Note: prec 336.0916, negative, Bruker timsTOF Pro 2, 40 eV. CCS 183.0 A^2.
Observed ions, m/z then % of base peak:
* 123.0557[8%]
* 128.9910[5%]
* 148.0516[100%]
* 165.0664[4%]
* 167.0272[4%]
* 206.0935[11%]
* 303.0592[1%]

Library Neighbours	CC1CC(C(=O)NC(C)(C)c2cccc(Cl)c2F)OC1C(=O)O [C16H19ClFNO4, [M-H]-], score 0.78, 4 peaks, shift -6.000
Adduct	[M-H]-
Candidate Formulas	C16H17ClFN3O2 (-1.4 ppm), C19H16ClN3O (+2.0 ppm), C12H18F2N3O4P (-4.2 ppm); 74 CHNOPSFCl formulas within 10 ppm
Formula	C16H17ClFN3O2
Fragments	206.0935 C10H12N3O2-, 148.0516 C7H6N3O-, 123.0557 C6H7N2O-
Smiles	Cc1nc(C(=O)NC(C)(C)c2cccc(Cl)c2F)c(=O)[nH]c1C
